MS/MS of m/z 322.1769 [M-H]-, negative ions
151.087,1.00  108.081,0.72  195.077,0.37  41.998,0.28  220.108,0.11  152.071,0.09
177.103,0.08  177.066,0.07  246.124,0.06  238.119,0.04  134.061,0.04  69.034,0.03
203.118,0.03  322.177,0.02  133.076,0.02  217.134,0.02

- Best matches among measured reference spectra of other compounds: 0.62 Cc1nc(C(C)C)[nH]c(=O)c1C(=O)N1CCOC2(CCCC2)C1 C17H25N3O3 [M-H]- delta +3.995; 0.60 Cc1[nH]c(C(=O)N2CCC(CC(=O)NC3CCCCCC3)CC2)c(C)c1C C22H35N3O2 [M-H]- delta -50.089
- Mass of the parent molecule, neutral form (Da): 323.1845
- Which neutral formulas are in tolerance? C16H25N3O4 (-1.0 ppm), C10H26N7O3P (+2.2 ppm), C9H22FN9O3 (+3.8 ppm); 12 CHNOPSFCl formulas within 5 ppm
- Give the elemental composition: C16H25N3O4
- Formula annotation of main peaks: 151.087 C8H11N2O-, 108.081 C7H10N-, 41.998 CNO-
- Which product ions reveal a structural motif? 41.998 = cyanate
- What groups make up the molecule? amide, methoxy, morpholine
- Suggested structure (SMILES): CCc1c(C(=O)N2CCOCC2CCOC)[nH]c(C)c1C(N)=O
- Which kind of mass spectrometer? Orbitrap ID-X
- Which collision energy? NCE 45
